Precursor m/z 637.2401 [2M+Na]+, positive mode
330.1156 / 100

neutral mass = 307.1256
formula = C11H16F3N5O2
instrument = Bruker timsTOF Pro 2
collision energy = 40 eV
ccs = 224.9
